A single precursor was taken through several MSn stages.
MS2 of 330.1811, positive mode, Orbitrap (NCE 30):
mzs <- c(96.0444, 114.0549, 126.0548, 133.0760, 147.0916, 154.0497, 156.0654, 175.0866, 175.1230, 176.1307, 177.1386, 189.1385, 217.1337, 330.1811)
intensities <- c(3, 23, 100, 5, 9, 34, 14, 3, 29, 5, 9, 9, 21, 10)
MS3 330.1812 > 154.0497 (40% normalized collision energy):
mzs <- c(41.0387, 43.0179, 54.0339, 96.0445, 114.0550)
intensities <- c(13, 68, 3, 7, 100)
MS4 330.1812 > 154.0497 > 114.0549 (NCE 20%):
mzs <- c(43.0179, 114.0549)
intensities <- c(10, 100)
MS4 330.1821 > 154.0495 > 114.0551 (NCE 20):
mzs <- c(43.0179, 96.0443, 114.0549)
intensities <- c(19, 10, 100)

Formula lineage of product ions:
C18H24N3O3+ -(C11H16N2)-> C7H8NO3+ -(C2O)-> C5H8NO2+
C18H24N3O3+ -(C11H16N2)-> C7H8NO3+ -(C2O)-> C5H8NO2+
ADDUCT: [M+H]+
FORMULA: C18H23N3O3
SMILES: Cc1cc(COCC(=O)N2c3ccccc3N(C)CCC2C)no1
